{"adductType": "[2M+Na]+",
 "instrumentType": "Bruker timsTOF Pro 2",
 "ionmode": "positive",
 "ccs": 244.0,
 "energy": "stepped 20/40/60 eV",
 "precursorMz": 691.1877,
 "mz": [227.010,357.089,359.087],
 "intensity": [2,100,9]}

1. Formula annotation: C16H18N2O4S
2. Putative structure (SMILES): CNS(=O)(=O)c1ccc(C(=O)NC2(c3ccccc3)CCC2)o1
